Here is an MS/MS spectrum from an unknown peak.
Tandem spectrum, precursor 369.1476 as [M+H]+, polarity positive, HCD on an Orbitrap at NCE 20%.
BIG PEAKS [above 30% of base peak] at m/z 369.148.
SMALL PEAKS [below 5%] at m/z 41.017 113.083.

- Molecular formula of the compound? C17H24N2O5S
- SMILES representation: Cc1cc(S(=O)(=O)N2CCC3OCCN(C)C3C2)cc(C(=O)O)c1C
